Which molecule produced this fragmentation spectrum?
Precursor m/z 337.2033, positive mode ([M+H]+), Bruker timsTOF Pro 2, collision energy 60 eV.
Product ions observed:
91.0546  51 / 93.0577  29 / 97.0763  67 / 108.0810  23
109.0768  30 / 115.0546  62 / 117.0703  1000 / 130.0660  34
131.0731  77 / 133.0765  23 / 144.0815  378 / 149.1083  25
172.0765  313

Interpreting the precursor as [M+H]+ gives M = 337.2033 - 1.0073, i.e. 336.1960 Da.
24 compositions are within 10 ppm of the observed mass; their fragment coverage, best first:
C17H25FN4O2 -0.4 ppm, 100%
C18H29N2O2P -1.9 ppm, 100%
C20H24N4O +3.0 ppm, 100%
C17H28N4OS -7.0 ppm, 100%
C13H21FN10 +7.6 ppm, 85%
Coverage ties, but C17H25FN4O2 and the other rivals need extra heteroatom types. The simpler C20H24N4O is right (+3.0 ppm; RDBE 11).
Fragment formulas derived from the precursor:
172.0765 C11H10NO+, loss of C9H15N3
144.0815 C10H10N+, loss of C10H15N3O
131.0731 C9H9N+, loss of C11H16N3O
130.0660 C9H8N+, loss of C11H17N3O
115.0546 C9H7+, loss of C11H18N4O
109.0768 C6H9N2+, loss of C14H16N2O
97.0763 C5H9N2+, loss of C15H16N2O
Annotation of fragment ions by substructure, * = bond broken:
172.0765 *C(=O)c1cc2c(C)cc(C)cc2[nH]1
144.0815 *c1cc2c(C)cc(C)cc2[nH]1
109.0768 *C(*)c1cn(C)nc1C
97.0763 *c1cn(C)nc1C
Structure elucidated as Cc1cc(C)c2cc(C(=O)N3CCCC3c3cn(C)nc3C)[nH]c2c1; its formula is C20H24N4O.
